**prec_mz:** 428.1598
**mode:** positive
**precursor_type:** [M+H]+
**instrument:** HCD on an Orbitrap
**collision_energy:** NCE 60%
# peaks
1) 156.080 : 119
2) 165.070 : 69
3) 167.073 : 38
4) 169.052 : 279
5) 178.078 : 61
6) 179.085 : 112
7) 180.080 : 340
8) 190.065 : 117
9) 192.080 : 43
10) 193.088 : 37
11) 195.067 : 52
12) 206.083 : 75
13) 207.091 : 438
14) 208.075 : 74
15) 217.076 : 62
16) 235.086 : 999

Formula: C25H21N3O4
Smiles: O=C(Cn1nc(-c2ccc3ccccc3c2)ccc1=O)NC(Cc1ccccc1)C(=O)O
